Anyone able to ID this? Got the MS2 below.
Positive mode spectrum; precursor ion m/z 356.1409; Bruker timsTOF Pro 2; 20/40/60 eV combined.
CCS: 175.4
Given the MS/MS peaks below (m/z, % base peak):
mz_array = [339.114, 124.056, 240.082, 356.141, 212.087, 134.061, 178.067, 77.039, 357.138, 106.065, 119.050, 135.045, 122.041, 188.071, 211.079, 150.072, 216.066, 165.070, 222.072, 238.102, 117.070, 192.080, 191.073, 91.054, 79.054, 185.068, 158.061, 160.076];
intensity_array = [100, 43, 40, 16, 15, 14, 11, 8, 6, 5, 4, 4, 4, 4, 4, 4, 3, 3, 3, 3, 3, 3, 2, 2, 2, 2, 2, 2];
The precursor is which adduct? [M+H]+
Which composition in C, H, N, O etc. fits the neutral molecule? C19H18FN3O3
Can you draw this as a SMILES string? NC(=O)c1cccc(CNC(=O)C2CC(=O)N(c3ccccc3F)C2)c1
